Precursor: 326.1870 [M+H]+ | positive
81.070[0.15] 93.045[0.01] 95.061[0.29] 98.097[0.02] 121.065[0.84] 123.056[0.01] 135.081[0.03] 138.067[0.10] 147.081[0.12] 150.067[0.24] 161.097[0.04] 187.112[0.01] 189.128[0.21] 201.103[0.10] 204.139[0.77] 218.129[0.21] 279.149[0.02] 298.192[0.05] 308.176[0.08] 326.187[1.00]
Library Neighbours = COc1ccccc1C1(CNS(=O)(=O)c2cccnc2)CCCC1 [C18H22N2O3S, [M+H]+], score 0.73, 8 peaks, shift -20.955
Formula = C19H23N3O2
Smiles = COc1ccc(C2CCCCCN2C(=O)c2ccnc(C)n2)cc1
Instrument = Bruker timsTOF Pro 2
Collision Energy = 20 eV
Ccs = 172.7
